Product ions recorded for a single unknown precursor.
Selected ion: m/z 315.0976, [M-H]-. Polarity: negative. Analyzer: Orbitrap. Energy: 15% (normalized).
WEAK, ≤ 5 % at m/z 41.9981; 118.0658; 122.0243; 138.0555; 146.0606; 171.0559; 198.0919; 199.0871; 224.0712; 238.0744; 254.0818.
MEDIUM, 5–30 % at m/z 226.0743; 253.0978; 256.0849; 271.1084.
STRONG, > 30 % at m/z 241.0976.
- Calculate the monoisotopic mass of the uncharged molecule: 316.1059
- Report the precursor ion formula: C16H15N2O5-
- For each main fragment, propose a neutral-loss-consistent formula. 253.0978 C15H13N2O2-, 241.0976 C14H13N2O2-, 226.0743 C13H10N2O2-
- How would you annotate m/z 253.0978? C15H13N2O2-
- Determine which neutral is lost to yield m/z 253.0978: CH2O3
- What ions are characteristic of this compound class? 41.9981 = cyanate
- Empirical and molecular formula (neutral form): C16H16N2O5
- RDBE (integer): 10
- Please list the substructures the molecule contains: carboxylic acid; amide; benzene ring
- Output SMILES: CC(NC(=O)c1noc2c1COCC2)(C(=O)O)c1ccccc1
